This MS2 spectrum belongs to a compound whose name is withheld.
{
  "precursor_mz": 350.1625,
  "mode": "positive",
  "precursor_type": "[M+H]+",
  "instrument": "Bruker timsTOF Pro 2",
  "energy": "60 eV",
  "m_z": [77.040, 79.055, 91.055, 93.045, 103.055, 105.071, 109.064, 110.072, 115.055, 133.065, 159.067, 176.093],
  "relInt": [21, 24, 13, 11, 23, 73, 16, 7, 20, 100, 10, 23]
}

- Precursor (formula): C19H20N5O2+
- Assignment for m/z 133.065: C9H9O+
- How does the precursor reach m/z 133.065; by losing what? C10H11N5O
- Deduce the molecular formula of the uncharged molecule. C19H19N5O2
- Number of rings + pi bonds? 13
- Give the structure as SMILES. Cc1ccc(-n2nccc2NC(=O)CC2OCCc3ccccc32)nn1
- Annotated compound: 2-(3,4-dihydro-1H-2-benzopyran-1-yl)-N-[1-(6-methylpyridazin-3-yl)-1H-pyrazol-5-yl]acetamide
